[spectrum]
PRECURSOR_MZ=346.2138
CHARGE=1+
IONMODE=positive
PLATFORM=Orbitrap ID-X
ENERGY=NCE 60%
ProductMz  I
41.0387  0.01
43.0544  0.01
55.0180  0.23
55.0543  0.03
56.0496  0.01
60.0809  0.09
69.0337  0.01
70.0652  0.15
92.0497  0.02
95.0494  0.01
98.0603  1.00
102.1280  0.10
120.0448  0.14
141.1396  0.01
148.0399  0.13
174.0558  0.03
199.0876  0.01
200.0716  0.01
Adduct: [M+H]+
Fragments: 98.0603 C5H8NO+; 70.0652 C4H8N+; 55.0180 C3H3O+
Formula: C19H27N3O3
Rdbe: 8
Groups: amide; lactam; benzene ring
Smiles: CCCN(C(=O)c1ccccc1NC(=O)C1CCCC(=O)N1)C(C)C
